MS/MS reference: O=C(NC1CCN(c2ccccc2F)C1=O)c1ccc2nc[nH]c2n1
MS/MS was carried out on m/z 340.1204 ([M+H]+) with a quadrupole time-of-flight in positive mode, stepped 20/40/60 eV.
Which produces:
strong (>30%): 118.040 [C6H4N3+] 124.056 [C7H7FN+] 178.067 [C10H9FNO+] 189.078 340.121 [C17H15FN5O2+]
medium (5-30%): 77.039 122.041 [C7H5FN+] 145.051 [C7H5N4+] 146.036 150.072 [C9H9FN+] 322.110 [C17H13FN5O+]
weak (<5%): 91.030 95.029 [C6H4F+] 130.065 [C9H8N+] 135.048 [C8H6FN+] 136.051 294.116 [C16H13FN5+]
CCS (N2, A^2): 180.6
